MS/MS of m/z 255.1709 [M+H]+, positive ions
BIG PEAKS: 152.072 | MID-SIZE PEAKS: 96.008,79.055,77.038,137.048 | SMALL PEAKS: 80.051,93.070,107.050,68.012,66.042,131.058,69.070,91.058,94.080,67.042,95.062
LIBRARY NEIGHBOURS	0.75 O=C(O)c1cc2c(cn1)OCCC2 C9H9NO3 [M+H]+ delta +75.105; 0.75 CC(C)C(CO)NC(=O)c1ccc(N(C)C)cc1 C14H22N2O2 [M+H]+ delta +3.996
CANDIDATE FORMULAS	C10H23FN2O4 (-2.2 ppm), C13H22N2O3 (+2.3 ppm), C11H24F2N2S (+3.1 ppm), C8H23ClN6O (+5.7 ppm), C7H23N6O2P (+6.3 ppm); 8 CHNOPSFCl formulas within 10 ppm
FORMULA	C13H22N2O3
FRAGMENTS	152.072 C8H10NO2+, 137.048 C7H7NO2+, 96.008 C4H2NO2+
GROUPS	amide; alcohol
SMILES	CC(C)(CO)CNC(=O)c1cc(C(C)(C)C)on1
INSTRUMENT	Bruker timsTOF Pro 2
COLLISION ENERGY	60 eV
CCS	165.1
